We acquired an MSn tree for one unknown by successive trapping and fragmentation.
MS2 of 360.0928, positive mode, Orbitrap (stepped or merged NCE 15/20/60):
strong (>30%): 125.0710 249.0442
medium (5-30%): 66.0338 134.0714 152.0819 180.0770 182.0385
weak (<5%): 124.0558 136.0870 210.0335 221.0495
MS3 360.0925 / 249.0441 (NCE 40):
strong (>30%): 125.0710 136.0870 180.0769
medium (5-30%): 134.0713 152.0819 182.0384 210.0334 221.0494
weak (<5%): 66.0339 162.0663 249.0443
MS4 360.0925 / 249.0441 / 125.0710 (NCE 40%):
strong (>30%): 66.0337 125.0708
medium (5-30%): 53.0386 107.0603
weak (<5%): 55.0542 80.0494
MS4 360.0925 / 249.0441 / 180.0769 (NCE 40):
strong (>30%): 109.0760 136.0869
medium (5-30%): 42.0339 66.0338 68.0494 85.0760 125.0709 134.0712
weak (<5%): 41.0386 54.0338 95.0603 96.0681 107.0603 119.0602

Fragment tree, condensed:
C16H15FN5O2S+, minus C6H6FN gives C10H9N4O2S+
ADDUCT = [M+H]+
FORMULA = C16H14FN5O2S
SMILES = Cc1nc2c(=O)[nH]c(SCC(=O)Nc3ccc(F)cc3)nc2nc1C
